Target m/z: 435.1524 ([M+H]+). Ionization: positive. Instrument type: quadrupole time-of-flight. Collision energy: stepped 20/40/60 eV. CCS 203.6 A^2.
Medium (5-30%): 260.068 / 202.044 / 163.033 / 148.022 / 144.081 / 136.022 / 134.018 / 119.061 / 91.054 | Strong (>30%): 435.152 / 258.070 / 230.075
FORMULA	C20H26N4O3S2
SMILES	CCCN(C(=O)CSc1nc(C2CC2)n(-c2ccccc2)n1)C1CCS(=O)(=O)C1
